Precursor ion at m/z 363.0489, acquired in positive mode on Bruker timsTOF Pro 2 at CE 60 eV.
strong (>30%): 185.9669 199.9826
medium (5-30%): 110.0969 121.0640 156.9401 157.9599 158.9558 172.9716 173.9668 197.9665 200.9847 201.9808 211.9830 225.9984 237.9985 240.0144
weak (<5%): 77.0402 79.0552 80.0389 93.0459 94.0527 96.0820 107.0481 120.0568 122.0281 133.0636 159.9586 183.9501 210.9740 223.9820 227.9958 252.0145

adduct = [M+H]+
formula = C12H19BrN4O2S
precursor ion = C12H20BrN4O2S+
groups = sulfonamide, piperidine, pyrimidine, aryl bromide
smiles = CN(CC1CCCN(c2ncc(Br)cn2)C1)S(C)(=O)=O
